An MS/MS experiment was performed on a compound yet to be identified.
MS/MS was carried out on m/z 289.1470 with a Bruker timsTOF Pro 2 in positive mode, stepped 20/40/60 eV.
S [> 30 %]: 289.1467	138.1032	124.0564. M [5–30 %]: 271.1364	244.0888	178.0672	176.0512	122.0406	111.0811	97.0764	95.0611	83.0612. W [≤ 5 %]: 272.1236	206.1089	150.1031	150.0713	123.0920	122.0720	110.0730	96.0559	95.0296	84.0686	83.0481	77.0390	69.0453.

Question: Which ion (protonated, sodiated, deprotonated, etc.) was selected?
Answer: [M+H]+
Question: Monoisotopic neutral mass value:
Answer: 288.1386
Question: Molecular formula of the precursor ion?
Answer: C15H18FN4O+
Question: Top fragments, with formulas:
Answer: 178.0672 C10H9FNO+; 124.0564 C7H7FN+; 122.0406 C7H5FN+
Question: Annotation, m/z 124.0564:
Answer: C7H7FN+
Question: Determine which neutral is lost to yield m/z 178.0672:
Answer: C5H9N3
Question: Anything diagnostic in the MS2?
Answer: 77.0390 = phenyl
Question: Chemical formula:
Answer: C15H17FN4O
Question: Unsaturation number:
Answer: 9
Question: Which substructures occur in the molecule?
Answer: lactam, aniline nitrogen, benzene ring, pyrazole, aryl fluoride
Question: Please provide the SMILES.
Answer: CCn1cc(NC2CCN(c3ccccc3F)C2=O)cn1
